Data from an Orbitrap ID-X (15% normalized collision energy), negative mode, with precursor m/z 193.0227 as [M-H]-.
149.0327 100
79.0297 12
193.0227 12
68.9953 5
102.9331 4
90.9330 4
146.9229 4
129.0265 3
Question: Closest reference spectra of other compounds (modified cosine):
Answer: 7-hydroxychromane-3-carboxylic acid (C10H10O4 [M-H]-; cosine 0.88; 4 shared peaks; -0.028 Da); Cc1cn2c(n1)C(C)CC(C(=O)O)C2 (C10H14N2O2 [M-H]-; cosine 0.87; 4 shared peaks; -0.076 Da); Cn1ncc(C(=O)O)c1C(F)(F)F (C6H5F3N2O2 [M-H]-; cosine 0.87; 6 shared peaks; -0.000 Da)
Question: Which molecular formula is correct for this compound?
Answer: C6H5F3N2O2
Question: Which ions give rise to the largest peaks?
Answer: 149.0327 C5H4F3N2-; 129.0265 C5H3F2N2-; 79.0297 C4H3N2-; 68.9953 CF3-
Question: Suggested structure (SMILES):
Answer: n1c(C(F)(F)F)cc(C(=O)O)n1C
